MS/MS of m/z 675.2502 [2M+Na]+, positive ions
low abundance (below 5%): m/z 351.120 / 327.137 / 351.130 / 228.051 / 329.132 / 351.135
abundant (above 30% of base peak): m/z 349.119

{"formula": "C15H22N2O4S", "fragments": "349.119 C15H22N2NaO4S+", "instrument": "Bruker timsTOF Pro 2", "collision_energy": "20/40/60 eV combined", "ccs": "267.3"}
